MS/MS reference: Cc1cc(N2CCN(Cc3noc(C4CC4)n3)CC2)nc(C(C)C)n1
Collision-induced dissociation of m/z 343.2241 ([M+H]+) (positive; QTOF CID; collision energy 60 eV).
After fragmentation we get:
- m/z 93.0448, rel 33, label C5H5N2+
- m/z 109.0761, rel 29
- m/z 135.0923, rel 48, label C8H11N2+
- m/z 148.0901, rel 33
- m/z 151.1236, rel 32
- m/z 161.0953, rel 36
- m/z 162.1030, rel 82, label C9H12N3+
- m/z 163.1103, rel 43
- m/z 164.1190, rel 100, label C9H14N3+
- m/z 178.1343, rel 100, label C10H16N3+
- m/z 188.1189, rel 37, label C11H14N3+
- m/z 204.1500, rel 47, label C12H18N3+
CCS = 195.1
